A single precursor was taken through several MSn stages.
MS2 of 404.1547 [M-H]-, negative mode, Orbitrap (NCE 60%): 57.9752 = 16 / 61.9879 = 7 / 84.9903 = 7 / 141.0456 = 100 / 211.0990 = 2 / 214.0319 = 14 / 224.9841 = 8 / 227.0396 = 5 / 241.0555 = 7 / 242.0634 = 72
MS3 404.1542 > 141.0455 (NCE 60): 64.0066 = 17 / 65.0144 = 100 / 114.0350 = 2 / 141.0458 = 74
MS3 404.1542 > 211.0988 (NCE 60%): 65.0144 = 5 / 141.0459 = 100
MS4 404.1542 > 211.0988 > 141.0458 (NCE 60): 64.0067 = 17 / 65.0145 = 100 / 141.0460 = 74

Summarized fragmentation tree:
C22H22N5OS- -(C10H11NOS)-> C12H11N4-
formula: C22H23N5OS
smiles: CCn1c(SCC(=O)NCCc2ccccc2)nnc1-c1c[nH]c2ccccc12
